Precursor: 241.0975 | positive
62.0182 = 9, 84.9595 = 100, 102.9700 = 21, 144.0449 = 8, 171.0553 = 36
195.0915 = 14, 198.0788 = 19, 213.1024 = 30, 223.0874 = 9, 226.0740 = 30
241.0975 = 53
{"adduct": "[M+H]+", "formula": "C14H12N2O2", "fragments": "226.0740 C13H10N2O2+; 223.0874 C14H11N2O+; 213.1024 C13H13N2O+; 198.0788 C12H10N2O+; 195.0915 C13H11N2+; 171.0553 C10H7N2O+", "neutral_losses": "CH3 (a methyl radical) to 226.0740, H2O (water) to 223.0874, CO (carbon monoxide) to 213.1024", "groups": "ketone, benzene ring, imidazole", "smiles": "CC(C)c1nc2c([nH]1)C(=O)C(=O)c1ccccc1-2", "instrument": "Orbitrap ID-X", "collision_energy": "45% (normalized)"}
